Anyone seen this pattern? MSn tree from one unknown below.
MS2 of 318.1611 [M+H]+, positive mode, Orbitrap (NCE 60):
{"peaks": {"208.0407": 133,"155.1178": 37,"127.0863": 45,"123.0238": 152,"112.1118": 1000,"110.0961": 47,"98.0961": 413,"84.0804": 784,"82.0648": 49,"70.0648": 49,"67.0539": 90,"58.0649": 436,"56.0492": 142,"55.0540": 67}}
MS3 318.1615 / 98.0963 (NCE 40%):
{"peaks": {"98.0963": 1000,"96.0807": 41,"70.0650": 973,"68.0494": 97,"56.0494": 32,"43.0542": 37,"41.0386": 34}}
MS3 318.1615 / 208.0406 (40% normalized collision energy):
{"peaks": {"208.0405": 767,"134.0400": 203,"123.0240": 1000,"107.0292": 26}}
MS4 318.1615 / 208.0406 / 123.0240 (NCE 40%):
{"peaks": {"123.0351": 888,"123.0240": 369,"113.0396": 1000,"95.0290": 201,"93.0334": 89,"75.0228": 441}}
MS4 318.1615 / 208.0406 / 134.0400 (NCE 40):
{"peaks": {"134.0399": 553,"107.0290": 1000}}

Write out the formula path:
C17H21FN3O2+, minus C11H9FN2O2 gives C6H12N+
C17H21FN3O2+, minus C4H15FN2 gives C13H6NO2+
Formula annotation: C17H20FN3O2
Predicted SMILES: N1(CC)CCCC1CNC(=O)c1cc(-c2ccccc2F)on1
